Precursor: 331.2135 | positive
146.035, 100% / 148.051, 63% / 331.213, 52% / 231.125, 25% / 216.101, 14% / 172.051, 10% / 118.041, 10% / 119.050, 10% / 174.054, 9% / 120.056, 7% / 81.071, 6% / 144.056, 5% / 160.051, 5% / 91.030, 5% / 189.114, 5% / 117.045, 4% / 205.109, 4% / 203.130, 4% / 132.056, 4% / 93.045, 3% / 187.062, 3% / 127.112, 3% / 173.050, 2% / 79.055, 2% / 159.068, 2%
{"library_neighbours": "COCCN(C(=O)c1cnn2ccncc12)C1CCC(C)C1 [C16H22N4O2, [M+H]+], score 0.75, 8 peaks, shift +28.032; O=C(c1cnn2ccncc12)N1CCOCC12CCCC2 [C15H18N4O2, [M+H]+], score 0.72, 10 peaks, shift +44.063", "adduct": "[M+H]+", "formula": "C18H26N4O2", "smiles": "c1cncc2c(C(=O)N(CCC)C3CC(OCC)C3(C)C)cnn12", "instrument": "Bruker timsTOF Pro 2", "collision_energy": "stepped 20/40/60 eV", "ccs": "188.2"}
